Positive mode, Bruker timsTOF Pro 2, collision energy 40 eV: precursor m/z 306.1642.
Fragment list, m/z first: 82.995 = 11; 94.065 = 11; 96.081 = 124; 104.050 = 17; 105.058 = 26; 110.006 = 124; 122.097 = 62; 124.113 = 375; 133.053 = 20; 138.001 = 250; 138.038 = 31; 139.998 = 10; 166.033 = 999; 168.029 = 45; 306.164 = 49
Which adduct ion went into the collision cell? [M+H]+
Theoretical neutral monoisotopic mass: 305.1562
Precursor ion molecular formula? C16H24N3OS+
Identify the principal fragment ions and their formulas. 166.033 C8H8NOS+; 138.038 C7H8NS+; 138.001 C6H4NOS+; 124.113 C8H14N+; 122.097 C8H12N+; 110.006 C5H4NS+; 96.081 C6H10N+
Which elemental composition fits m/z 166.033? C8H8NOS+
Interpret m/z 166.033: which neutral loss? C8H16N2
Deduce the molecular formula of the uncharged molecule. C16H23N3OS
In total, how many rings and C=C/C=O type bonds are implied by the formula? 7
What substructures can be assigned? amide; tertiary amine; thioether; pyridine; piperidine; pyrrolidine
Report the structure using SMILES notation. C(=O)(NC1CCN2CCCCC12)c1ccc(SCC)nc1
